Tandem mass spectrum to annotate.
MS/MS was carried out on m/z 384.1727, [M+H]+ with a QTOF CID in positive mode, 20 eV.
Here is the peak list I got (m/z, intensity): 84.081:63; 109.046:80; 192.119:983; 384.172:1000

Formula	C21H22FN3O3
Smiles	O=C1COc2c(cccc2NC(=O)C2CCCCN2Cc2ccc(F)cc2)N1
